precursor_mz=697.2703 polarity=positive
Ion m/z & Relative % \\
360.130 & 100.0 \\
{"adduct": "[2M+Na]+", "formula": "C15H15N9O", "instrument": "Bruker timsTOF Pro 2", "collision_energy": "40 eV", "ccs": "262.3"}
